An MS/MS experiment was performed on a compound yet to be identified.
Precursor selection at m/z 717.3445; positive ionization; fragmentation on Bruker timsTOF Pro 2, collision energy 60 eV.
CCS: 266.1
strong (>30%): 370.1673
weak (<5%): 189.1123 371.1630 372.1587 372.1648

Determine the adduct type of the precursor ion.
[2M+Na]+
Monoisotopic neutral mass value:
347.1780
Precursor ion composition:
C34H50N10NaO2S2+
Exercise: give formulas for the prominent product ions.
370.1673 C17H25N5NaOS+
Fragment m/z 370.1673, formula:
C17H25N5NaOS+
Q: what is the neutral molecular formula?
C17H25N5OS
Anyone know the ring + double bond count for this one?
8
Q: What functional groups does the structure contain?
amide, piperidine, thiazole
Proper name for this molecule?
2-(2-tert-butyl-1,3-thiazol-4-yl)-1-[4-(5-methyl-1H-1,2,4-triazol-3-yl)piperidin-1-yl]ethan-1-one
Predicted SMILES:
Cc1nc(C2CCN(C(=O)Cc3csc(C(C)(C)C)n3)CC2)n[nH]1
